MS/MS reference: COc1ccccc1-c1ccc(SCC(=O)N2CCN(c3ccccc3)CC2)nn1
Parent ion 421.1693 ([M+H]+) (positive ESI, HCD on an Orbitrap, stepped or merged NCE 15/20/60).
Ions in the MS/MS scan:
- dominant, above 30% of base peak: 231.059 [C12H11N2OS+], 259.053 [C13H11N2O2S+]
- intermediate, 5-30%: 200.040 [C11H8N2S+], 216.035 [C11H8N2OS+]
- minor, below 5%: 152.016
